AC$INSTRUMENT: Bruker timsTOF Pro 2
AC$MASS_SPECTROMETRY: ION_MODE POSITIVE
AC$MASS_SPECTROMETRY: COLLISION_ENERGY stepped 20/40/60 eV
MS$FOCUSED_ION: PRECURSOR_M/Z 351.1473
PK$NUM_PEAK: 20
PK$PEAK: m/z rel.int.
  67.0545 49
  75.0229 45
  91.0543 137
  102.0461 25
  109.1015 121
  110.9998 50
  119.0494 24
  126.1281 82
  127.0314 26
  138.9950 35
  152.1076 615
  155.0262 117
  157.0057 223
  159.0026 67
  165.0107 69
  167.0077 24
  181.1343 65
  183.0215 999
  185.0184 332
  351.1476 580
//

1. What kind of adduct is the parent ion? [M+H]+
2. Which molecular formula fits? C18H23ClN2O3
3. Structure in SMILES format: O=C(NCc1cc(Cl)c2c(c1)OCCO2)N1CCC2(CCCC2)C1
